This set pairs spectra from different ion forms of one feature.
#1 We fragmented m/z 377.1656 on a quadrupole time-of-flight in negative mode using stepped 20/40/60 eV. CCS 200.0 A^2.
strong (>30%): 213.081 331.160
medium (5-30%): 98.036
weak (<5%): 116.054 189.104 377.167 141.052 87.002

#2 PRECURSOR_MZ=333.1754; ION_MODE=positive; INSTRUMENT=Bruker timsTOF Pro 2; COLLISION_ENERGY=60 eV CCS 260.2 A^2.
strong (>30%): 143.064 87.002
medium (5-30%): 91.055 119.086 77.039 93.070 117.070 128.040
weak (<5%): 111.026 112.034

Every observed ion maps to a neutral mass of 332.1674 from 377.1656 as [M+HCOO]-; 332.1681 from 333.1754 as [M+H]+.
Question: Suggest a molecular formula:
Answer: C17H24N4OS
Question: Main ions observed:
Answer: from the [M+H]+ precursor, 143.064 C6H11N2S+, 119.086 C9H11+, 91.055 C7H7+, 87.002 C2H3N2S+, 77.039 C6H5+
Question: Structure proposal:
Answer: Cc1ccccc1CCNC(=O)NCc1nnc(C(C)(C)C)s1
